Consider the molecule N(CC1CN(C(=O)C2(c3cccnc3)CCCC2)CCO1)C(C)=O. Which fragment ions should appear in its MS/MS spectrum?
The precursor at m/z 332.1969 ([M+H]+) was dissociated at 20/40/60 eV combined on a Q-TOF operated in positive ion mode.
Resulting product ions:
over 30%: m/z 92.050 [C6H6N+], 146.097 [C10H12N+], 332.198 [C18H26N3O3+]
5 to 30%: m/z 117.058 [C8H7N+], 118.065 [C8H8N+], 144.081 [C10H10N+], 159.113 [C7H15N2O2+]
up to 5%: m/z 100.076 [C5H10NO+], 130.066 [C9H8N+], 131.073 [C9H9N+]
Ion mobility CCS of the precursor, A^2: 172.8
